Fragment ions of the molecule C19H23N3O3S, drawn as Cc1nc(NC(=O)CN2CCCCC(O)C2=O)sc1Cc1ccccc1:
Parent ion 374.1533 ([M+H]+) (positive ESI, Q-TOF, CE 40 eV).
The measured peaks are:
ion 70.0651: 5 (C4H8N+), ion 85.0647: 8 (C5H9O+), ion 91.0542: 3 (C7H7+), ion 114.0916: 100 (C6H12NO+), ion 142.0867: 63 (C7H12NO2+), ion 170.0818: 23 (C8H12NO3+), ion 205.0801: 86 (C11H13N2S+), ion 207.0770: 6
